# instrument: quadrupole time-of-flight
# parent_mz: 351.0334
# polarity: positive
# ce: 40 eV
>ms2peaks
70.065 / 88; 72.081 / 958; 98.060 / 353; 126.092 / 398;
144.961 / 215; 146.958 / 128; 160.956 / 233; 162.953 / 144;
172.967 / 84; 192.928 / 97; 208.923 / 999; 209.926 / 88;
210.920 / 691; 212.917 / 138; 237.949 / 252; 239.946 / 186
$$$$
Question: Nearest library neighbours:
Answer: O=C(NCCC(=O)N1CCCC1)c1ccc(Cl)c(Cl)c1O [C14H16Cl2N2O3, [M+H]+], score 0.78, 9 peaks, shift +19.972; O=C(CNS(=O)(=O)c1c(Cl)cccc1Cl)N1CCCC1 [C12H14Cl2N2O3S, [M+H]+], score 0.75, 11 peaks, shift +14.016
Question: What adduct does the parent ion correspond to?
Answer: [M+H]+
Question: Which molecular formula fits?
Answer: C13H16Cl2N2O3S
Question: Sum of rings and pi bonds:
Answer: 6
Question: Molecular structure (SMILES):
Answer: O=C(CCNS(=O)(=O)c1c(Cl)cccc1Cl)N1CCCC1
